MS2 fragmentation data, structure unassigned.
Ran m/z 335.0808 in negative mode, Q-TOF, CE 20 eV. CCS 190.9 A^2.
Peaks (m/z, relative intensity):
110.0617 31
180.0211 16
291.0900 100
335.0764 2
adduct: [M-H]-
neutral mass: 336.0877
precursor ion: C16H16ClN2O4-
fragments: 291.0900 C15H16ClN2O2-, 180.0211 C9H7ClNO-, 110.0617 C6H8NO-
neutral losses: CO2 (carbon dioxide) to 291.0900
formula: C16H17ClN2O4
smiles: O=C(c1ccc(Cl)cc1)N1CCN(C(=O)C2(C(=O)O)CC2)CC1
